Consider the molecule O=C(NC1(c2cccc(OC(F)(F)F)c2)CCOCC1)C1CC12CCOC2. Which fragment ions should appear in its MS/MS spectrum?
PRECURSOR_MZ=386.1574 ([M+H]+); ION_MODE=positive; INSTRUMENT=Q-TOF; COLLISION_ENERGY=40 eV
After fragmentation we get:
abundant [above 30% of base peak]:
81.0699 [C6H9+],107.0494 [C7H7O+],112.0756 [C6H10NO+],124.0758 [C7H10NO+],125.0603,142.0867 [C7H12NO2+],175.0368 [C8H6F3O+],215.0678 [C11H10F3O+]
